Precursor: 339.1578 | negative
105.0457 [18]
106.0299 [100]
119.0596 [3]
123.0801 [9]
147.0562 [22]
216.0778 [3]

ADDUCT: [M-H]-
FORMULA: C17H20N6O2
PRECURSOR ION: C17H19N6O2-
FRAGMENTS: 216.0778 C11H10N3O2-; 147.0562 C8H7N2O-; 105.0457 C6H5N2-
SMILES: Cc1ccc(-c2cc(C(=O)N3CCn4c(nnc4C(C)C)C3)[nH]n2)o1
INSTRUMENT: Bruker timsTOF Pro 2
COLLISION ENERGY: 60 eV
CCS: 194.0
